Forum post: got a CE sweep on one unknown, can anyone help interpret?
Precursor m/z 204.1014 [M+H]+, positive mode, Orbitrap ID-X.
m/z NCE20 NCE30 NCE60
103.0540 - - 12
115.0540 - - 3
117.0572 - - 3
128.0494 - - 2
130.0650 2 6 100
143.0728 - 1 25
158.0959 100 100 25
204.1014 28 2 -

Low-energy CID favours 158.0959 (C11H12N+), whereas high-energy CID favours 130.0650 (C9H8N+).
Formula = C12H13NO2
Smiles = CCn1cc(CC(=O)O)c2ccccc21
